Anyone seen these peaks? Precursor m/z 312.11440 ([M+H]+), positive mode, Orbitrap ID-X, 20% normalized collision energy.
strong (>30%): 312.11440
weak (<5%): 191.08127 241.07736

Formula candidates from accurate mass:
C8H16F2N7O2P (0.0 ppm), C17H14FN3O2 (+0.4 ppm), C14H15F2N3O3 (-3.3 ppm), C9H21N5O3S2 (-4.7 ppm); 22 CHNOPSFCl formulas within 5 ppm
Molecular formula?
C17H14FN3O2
Please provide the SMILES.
CCc1nnc(-c2ccc(NC(=O)c3ccc(F)cc3)cc2)o1
